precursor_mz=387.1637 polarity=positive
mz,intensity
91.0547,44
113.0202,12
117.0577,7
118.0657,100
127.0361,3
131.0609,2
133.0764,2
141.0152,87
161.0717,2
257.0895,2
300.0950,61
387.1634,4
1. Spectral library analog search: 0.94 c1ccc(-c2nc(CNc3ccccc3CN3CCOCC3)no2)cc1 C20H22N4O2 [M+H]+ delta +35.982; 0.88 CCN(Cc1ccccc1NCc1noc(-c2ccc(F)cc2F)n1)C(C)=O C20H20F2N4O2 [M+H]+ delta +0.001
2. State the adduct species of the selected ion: [M+H]+
3. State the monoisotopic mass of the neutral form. 386.1554
4. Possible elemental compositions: C17H21F3N4O3 (-0.4 ppm), C12H22ClF3N8O (+1.8 ppm), C20H20F2N4O2 (+2.6 ppm); 109 CHNOPSFCl formulas within 10 ppm
5. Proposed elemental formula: C20H20F2N4O2
6. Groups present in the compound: tertiary amine; aniline nitrogen; benzene ring; morpholine; aryl fluoride
7. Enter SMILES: Fc1ccc(-c2nc(CNc3ccccc3CN3CCOCC3)no2)c(F)c1
8. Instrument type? Bruker timsTOF Pro 2
9. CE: stepped 20/40/60 eV
10. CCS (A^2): 186.9
